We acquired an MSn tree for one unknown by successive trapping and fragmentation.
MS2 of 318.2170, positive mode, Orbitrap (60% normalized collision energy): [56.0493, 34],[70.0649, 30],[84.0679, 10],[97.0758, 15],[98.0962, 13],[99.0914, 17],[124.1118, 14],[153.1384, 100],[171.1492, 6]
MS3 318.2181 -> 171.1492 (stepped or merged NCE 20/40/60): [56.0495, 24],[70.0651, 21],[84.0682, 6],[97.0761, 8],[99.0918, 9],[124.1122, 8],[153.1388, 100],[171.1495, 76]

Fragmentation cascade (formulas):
C18H28N3O2+ -(C9H9NO)-> C9H19N2O+
adduct	[M+H]+
formula	C18H27N3O2
smiles	O=C(NCCc1ccccc1)N1CCN(CC(O)C2CC2)CC1
